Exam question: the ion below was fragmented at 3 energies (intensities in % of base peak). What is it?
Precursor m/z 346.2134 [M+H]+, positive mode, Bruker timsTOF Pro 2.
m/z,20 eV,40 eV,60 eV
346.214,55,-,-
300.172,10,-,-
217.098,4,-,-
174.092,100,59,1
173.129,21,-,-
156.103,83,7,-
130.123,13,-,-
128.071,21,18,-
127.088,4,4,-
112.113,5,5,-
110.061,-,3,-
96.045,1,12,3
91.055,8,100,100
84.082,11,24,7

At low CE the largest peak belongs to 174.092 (C11H12NO+); by high CE, 91.055 (C7H7+) is largest.
Fragments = 300.172 C17H22N3O2+, 174.092 C11H12NO+, 173.129 C8H17N2O2+, 156.103 C8H14NO2+, 130.123 C7H16NO+, 128.071 C6H10NO2+, 96.045 C5H6NO+, 91.055 C7H7+
Formula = C19H27N3O3
Smiles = CCOC1CCN(C(=O)NC2CC(=O)N(Cc3ccccc3)C2)CC1
